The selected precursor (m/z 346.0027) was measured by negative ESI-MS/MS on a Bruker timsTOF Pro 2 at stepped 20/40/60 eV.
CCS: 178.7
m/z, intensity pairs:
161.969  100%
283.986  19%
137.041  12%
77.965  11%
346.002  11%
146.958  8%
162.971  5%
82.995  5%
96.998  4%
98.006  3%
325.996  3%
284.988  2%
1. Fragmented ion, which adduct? [M-H]-
2. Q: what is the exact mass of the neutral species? 347.0098
3. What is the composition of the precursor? C13H10F2NO4S2-
4. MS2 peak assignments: 325.996 C13H9FNO4S2-, 161.969 C4H4NO2S2-, 146.958 C4H3O2S2-, 137.041 C8H6FO-, 77.965 NO2S-
5. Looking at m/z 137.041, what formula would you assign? C8H6FO-
6. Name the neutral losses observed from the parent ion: FH (hydrogen fluoride) to 325.996
7. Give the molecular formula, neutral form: C13H11F2NO4S2
8. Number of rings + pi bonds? 8
9. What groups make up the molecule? carboxylic acid; sulfonamide; benzene ring; thiophene; aryl fluoride
10. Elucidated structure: O=C(O)CC(NS(=O)(=O)c1ccsc1)c1ccc(F)cc1F
